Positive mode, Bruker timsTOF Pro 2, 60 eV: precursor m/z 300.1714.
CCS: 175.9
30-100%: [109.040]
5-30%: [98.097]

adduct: [M+H-NH3]+
formula: C17H24N4O2
groups: amide, aniline nitrogen, urea, benzene ring, pyrrolidine
smiles: CN1CCC(CNC(=O)N2CCC(C(N)=O)C2)c2ccccc21
